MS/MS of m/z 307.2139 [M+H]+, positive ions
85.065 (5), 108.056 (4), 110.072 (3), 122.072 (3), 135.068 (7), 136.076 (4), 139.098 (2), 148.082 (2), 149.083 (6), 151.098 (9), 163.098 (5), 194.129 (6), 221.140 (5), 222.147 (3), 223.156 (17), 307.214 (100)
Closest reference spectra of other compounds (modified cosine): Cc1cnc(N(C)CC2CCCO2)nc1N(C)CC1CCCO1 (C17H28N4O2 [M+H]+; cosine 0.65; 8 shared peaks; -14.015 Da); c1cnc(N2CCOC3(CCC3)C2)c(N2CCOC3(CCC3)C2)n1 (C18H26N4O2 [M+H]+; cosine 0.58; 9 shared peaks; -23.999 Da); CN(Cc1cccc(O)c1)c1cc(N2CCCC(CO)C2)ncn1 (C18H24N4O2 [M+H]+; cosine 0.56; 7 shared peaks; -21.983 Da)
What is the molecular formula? C16H26N4O2
Fragment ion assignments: 223.156 C11H19N4O+; 194.129 C10H16N3O+; 151.098 C7H11N4+; 149.083 C7H9N4+; 135.068 C6H7N4+
Title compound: N2,N3-dimethyl-N2,N3-bis[(oxolan-2-yl)methyl]pyrazine-2,3-diamine
Structure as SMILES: CN(CC1CCCO1)c1nccnc1N(C)CC1CCCO1
Instrument: Bruker timsTOF Pro 2
Collision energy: stepped 20/40/60 eV
CCS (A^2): 171.5
